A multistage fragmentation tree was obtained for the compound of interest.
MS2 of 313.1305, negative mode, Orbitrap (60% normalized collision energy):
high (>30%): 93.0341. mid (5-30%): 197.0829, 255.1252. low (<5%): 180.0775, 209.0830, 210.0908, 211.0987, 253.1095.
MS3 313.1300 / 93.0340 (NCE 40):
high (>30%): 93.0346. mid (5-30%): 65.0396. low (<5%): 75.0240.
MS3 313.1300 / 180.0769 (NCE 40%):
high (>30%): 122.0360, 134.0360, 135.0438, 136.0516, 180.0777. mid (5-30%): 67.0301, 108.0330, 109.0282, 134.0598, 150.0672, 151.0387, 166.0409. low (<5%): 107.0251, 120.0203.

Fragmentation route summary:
C16H17N4O3-, minus C10H12N4O2 gives C6H5O-
Precursor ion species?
[M-H]-
Candidate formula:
C16H18N4O3
Translate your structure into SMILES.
O=C(COc1ccccc1)Nc1cnc(N2CCOCC2)nc1
Compound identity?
N-[2-(MORPHOLIN-4-YL)PYRIMIDIN-5-YL]-2-PHENOXYACETAMIDE
